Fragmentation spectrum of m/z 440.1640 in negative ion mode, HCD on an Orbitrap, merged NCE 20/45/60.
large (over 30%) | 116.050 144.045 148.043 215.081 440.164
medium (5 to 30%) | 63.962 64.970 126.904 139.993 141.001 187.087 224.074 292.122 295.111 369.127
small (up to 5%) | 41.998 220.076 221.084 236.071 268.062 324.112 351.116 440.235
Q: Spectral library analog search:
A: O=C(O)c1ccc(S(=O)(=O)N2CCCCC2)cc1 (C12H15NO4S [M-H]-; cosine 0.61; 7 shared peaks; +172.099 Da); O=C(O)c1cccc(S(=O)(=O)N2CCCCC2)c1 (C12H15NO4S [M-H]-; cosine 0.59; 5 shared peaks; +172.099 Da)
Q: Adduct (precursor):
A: [M-H]-
Q: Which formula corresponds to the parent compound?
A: C23H27N3O4S
Q: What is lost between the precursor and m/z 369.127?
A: C3H5NO
Q: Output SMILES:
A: CCNC(=O)C1Cc2ccccc2N1C(=O)c1ccc(S(=O)(=O)N2CCCCC2)cc1
